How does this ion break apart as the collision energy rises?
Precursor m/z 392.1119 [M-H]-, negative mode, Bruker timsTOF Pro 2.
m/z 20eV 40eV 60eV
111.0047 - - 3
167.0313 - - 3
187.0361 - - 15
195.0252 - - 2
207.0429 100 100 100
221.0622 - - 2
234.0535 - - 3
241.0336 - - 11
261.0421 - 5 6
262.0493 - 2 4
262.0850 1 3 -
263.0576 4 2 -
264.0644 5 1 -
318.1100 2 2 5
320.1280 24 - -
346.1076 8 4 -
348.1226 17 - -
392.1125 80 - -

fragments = 348.1226 C19H17F3NO2-, 320.1280 C18H17F3NO-, 207.0429 C12H6F3-, 187.0361 C12H5F2-
formula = C20H18F3NO4
smiles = O=C(O)CN(C(=O)c1ccc(-c2cc(F)c(F)c(F)c2)cc1)C1CCOCC1
name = 2-[N-(oxan-4-yl)-1-{3',4',5'-trifluoro-[1,1'-biphenyl]-4-yl}formamido]acetic acid
